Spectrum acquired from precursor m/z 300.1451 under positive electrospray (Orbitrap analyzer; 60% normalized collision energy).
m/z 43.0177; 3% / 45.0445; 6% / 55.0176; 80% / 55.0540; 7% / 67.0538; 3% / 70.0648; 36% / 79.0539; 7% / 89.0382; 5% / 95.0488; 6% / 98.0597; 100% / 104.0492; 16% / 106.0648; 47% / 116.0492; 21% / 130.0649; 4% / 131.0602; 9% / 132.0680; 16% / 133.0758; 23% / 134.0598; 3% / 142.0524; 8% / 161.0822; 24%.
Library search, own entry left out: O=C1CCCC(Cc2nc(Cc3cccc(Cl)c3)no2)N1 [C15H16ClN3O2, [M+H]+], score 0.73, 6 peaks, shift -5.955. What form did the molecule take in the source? [M+H]+. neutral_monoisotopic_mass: 299.1382. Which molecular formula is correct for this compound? C15H17N5O2. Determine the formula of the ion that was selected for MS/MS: C15H18N5O2+. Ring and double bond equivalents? 10. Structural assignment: C1(=O)CCCC(CC(=O)Nc2cn(-c3ccccc3)nn2)N1.
